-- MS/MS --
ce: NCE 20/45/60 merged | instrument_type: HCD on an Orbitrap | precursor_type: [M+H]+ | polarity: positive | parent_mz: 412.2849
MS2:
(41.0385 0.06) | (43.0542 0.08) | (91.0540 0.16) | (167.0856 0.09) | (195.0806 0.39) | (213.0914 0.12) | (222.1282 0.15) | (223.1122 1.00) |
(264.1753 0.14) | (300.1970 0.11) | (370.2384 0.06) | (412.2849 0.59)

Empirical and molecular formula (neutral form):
C26H37NO3
Substructure-indicative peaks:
91.0540 = benzyl/tropylium
To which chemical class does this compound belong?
Benzenoids > Benzene and substituted derivatives > Diphenylmethanes
What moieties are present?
ester; alcohol; tertiary amine; benzene ring
Best-matching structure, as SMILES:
CC(C)C(=O)Oc1ccc(CO)cc1C(CCN(C(C)C)C(C)C)c1ccccc1
Name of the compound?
Fesoterodine
